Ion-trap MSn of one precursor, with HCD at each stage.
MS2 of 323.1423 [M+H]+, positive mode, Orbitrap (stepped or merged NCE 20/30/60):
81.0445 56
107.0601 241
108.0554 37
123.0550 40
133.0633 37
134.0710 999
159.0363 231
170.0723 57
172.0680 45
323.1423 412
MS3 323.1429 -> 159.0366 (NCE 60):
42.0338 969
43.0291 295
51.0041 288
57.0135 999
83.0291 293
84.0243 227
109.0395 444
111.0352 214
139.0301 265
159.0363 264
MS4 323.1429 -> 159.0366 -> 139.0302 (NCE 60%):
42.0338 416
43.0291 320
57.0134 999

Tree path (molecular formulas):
C14H17F2N6O+ -(C8H12N4)-> C6H5F2N2O+ -(FH)-> C6H4FN2O+
FORMULA: C14H16F2N6O
SMILES: CN(C(=O)c1cn(C)nc1C(F)F)C1CN(c2cnccn2)C1
